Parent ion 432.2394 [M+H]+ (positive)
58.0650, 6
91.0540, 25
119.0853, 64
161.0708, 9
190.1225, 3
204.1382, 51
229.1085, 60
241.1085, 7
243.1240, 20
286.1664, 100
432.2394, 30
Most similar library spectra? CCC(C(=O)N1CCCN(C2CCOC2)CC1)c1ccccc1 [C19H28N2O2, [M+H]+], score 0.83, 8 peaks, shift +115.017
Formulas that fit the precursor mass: C25H29N5O2 (0.0 ppm), C22H33ClF3N3 (+1.4 ppm), C18H35F2NO8 (-2.2 ppm), C20H29F4N5O (+3.0 ppm), C22H35F2NO3S (+3.6 ppm); 45 CHNOPSFCl formulas within 5 ppm
State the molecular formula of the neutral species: C25H29N5O2
Key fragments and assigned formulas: 286.1664 C15H20N5O+; 229.1085 C12H13N4O+; 119.0853 C9H11+
Diagnostic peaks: 91.0540 = benzyl/tropylium
Can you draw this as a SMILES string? CCC(C(=O)N1CCCN(c2ncccc2-c2nc(C3CC3)no2)CC1)c1ccccc1
Structure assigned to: 1-{4-[3-(3-CYCLOPROPYL-1,2,4-OXADIAZOL-5-YL)PYRIDIN-2-YL]-1,4-DIAZEPAN-1-YL}-2-PHENYLBUTAN-1-ONE
MS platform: Orbitrap ID-X
CE: NCE 30
